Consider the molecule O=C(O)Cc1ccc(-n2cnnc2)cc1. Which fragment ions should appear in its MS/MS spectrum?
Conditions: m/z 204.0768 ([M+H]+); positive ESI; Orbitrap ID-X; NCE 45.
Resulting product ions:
159.0792; 100 C9H9N3+ | 204.0774; 51 C10H10N3O2+ | 158.0714; 18 C9H8N3+ | 79.0539; 16 C6H7+ | 186.0666; 13 C10H8N3O+
131.0603; 13 | 90.0461; 11 C7H6+ | 107.0489; 9 C7H7O+ | 160.0869; 6 C9H10N3+ | 89.0383; 6 C7H5+
130.0650; 6 | 104.0491; 6 | 132.0679; 5
